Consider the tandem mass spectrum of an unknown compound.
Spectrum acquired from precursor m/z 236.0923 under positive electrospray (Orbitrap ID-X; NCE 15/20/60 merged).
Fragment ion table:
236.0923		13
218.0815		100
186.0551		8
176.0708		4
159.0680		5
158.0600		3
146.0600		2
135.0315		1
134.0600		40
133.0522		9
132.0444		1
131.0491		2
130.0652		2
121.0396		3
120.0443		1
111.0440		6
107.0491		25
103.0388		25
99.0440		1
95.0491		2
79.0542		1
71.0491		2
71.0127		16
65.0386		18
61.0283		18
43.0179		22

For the [M+H]+ case the neutral comes to 236.0923 - 1.0073 = 235.0850 Da.
Candidate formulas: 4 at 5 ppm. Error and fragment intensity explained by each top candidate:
C12H13NO4 +2.4 ppm, 96%
C9H14FNO5 -2.5 ppm, 35%
C13H9N5 -3.3 ppm, 7%
C10H15F2NOS +3.3 ppm, 22%
Since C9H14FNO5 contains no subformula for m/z 159.0680, and C12H13NO4 yields C10H9NO+, the latter is preferred.
Fragment-based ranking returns C12H13NO4; error = +2.4 ppm, RDBE = 7.
How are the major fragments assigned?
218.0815 C12H12NO3+, loss of water (H2O)
186.0551 C11H8NO2+, loss of CH6O2
134.0600 C8H8NO+, loss of C4H6O3
133.0522 C8H7NO+, loss of C4H7O3
103.0388 C4H7O3+, loss of C8H7NO
71.0127 C3H3O2+, loss of C9H11NO2
65.0386 C5H5+, loss of C7H9NO4
61.0283 C2H5O2+, loss of C10H9NO2
43.0179 C2H3O+, loss of C10H11NO3
Structural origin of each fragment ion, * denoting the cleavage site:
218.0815 *c1ccc(C2=NOC(CC(=O)OC)C2)cc1
186.0551 *C(=O)CC1CC(c2ccc(*)cc2)=NO1
134.0600 *CC(=N*)c1ccc(O)cc1
133.0522 *CC(=N*)c1ccc(O)cc1
Pretty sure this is 3-(4-HYDROXYPHENYL)-4,5-DIHYDRO-5-ISOXAZOLE-ACETIC ACID METHYL ESTER, C12H13NO4, SMILES COC(=O)CC1CC(c2ccc(O)cc2)=NO1.
